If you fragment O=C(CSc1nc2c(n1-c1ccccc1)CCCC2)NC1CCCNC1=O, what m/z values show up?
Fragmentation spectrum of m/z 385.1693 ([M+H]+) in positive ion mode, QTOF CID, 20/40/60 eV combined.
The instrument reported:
[385.1705,1.000] = C20H25N4O2S+, [271.0907,0.610] = C15H15N2OS+, [229.0801,0.578] = C13H13N2S+, [170.0973,0.198], [231.0956,0.138] = C13H15N2S+, [243.0960,0.105] = C14H15N2S+, [201.0489,0.061] = C11H9N2S+, [126.0380,0.030] = C6H8NS+, [202.0641,0.028], [210.1152,0.027], [182.0849,0.025] = C12H10N2+, [155.0819,0.023] = C7H11N2O2+, [187.0334,0.021] = C10H7N2S+
Collision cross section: 190.0
